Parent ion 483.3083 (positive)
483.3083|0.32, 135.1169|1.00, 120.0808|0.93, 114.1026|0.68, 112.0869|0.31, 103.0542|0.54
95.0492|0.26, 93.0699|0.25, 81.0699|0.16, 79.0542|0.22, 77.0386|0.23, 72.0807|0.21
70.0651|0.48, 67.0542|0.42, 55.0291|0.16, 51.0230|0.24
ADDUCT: [M+H]+
FORMULA: C26H38N6O3
PRECURSOR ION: C26H39N6O3+
SMILES: NC(=O)C(Cc1ccccc1)NC(=O)C(CCCN=C(N)N)NC(=O)C12CC3CC(CC(C3)C1)C2
INSTRUMENT: Orbitrap ID-X, MSn scans merged into one pseudo-MS2
COLLISION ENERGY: stepped or merged NCE 20/40/45/60
